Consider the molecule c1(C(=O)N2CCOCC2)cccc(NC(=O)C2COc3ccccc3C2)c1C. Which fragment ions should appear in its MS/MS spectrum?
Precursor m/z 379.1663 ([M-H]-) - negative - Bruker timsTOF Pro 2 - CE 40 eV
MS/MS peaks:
above 30% of base peak:
119.0498 [C8H7O-],147.0451 [C9H7O2-]
5-30%:
133.0658 [C9H9O-],150.0559
below 5%:
103.0559 [C8H7-],106.0666 [C7H8N-],145.0292 [C9H5O2-]
Collision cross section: 198.3
